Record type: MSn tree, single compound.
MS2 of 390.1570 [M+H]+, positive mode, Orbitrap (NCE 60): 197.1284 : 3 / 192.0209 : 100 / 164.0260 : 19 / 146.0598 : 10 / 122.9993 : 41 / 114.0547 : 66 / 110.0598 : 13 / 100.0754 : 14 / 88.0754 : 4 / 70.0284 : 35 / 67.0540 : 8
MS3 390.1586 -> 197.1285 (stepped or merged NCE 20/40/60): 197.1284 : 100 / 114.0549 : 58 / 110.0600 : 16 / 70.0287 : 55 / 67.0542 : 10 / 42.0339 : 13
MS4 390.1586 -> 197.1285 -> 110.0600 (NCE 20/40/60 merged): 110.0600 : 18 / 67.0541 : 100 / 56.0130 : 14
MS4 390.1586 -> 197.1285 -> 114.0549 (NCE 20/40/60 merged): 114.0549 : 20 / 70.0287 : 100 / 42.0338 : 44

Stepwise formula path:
C20H25ClN3O3+ -(C10H8ClNO)-> C10H17N2O2+ -(C4H9NO)-> C6H8NO+
C20H25ClN3O3+ -(C10H8ClNO)-> C10H17N2O2+ -(C5H9N)-> C5H8NO2+
Neutral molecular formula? C20H24ClN3O3. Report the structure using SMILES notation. Cn1c(C(=O)N2CCCC(C(=O)N3CCOCC3)C2)c(Cl)c2ccccc21.
